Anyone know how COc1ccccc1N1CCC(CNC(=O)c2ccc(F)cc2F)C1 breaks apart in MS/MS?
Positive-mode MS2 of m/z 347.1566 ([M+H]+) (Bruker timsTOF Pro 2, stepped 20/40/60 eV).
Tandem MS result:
113.021 6 C6H3F2+
120.045 9
121.053 9
136.077 12
141.016 42 C7H3F2O+
160.077 2
162.092 2
174.092 3
176.108 5
188.108 5
190.124 7
347.158 100 C19H21F2N2O2+
Ion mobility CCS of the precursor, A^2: 178.9
